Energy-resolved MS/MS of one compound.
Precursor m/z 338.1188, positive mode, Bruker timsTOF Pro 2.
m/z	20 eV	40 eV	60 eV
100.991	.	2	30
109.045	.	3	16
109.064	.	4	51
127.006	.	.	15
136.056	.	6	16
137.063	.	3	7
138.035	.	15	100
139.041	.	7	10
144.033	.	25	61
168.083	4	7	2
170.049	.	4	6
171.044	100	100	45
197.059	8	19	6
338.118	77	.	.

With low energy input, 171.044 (C6H8ClN4+) is the prominent product ion; with high energy input, 138.035 (C7H5FNO+) is.
adduct	[M+H]+
formula	C15H17ClFN5O
smiles	COc1cc(F)ccc1N1CCN(c2ncnc(N)c2Cl)CC1
